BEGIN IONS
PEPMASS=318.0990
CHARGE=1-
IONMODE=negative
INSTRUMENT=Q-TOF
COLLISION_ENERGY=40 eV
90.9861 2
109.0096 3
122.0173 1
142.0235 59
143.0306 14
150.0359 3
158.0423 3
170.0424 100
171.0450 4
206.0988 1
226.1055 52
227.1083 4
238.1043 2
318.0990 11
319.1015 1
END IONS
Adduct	[M-H]-
Neutral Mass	319.1054
Formula	C14H19F2NO3S
Rdbe	5
Groups	phenol, tertiary amine, benzene ring, aryl fluoride
Smiles	O=S1(=O)CCN(Cc2c(F)ccc(O)c2F)CCC1(C)C
Name	4-[(2,6-difluoro-3-hydroxyphenyl)methyl]-7,7-dimethyl-1lambda6,4-thiazepane-1,1-dione
